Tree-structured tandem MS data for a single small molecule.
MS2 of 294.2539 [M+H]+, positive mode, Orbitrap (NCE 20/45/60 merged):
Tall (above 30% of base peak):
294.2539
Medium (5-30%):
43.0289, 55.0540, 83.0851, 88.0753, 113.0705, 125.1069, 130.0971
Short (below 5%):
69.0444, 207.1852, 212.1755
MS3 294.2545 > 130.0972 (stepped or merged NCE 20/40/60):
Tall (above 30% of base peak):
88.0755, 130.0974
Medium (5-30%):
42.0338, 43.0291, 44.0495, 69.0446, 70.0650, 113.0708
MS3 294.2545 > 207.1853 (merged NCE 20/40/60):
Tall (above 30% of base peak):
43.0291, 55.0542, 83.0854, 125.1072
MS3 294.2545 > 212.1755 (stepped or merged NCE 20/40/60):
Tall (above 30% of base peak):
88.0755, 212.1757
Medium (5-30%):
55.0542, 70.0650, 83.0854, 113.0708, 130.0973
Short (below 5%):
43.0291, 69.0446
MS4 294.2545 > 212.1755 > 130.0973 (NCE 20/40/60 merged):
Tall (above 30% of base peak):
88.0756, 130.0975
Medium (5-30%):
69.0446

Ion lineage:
C17H32N3O+ -(C12H20)-> C5H12N3O+
C17H32N3O+ -(C4H9NO)-> C13H23N2+
C17H32N3O+ -(C6H10)-> C11H22N3O+ -(C6H10)-> C5H12N3O+
Elemental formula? C17H31N3O
Structure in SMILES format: C1CCC(N=C(NC2CCCCC2)N2CCOCC2)CC1
